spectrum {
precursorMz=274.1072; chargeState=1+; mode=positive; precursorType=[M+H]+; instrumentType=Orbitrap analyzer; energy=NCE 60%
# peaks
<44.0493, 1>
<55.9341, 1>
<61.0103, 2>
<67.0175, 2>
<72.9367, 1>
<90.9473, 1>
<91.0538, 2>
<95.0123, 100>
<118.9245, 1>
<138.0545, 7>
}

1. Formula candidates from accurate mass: C15H15NO4 (-0.7 ppm), C7H17ClFN5O3 (-1.7 ppm), C10H16ClN5O2 (+2.5 ppm), C8H21ClN3O3P (-3.6 ppm); 15 CHNOPSFCl formulas within 5 ppm
2. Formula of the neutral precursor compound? C15H15NO4
3. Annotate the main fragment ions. 138.0545 C7H8NO2+; 95.0123 C5H3O2+
4. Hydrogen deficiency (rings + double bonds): 9
5. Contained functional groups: amide, alcohol, benzene ring, furan
6. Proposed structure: O=C(c1ccoc1)N1CCOc2ccccc2C1CO
